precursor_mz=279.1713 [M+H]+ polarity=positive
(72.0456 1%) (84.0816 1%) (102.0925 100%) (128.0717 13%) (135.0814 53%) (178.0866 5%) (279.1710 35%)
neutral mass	278.1630
formula	C15H22N2O3
fragments	178.0866 C10H12NO2+; 135.0814 C9H11O+; 128.0717 C6H10NO2+; 102.0925 C5H12NO+
smiles	COc1cc(C)cc(CNC(=O)N2CCOCC2C)c1
instrument	Bruker timsTOF Pro 2
collision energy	20 eV
ccs	169.2
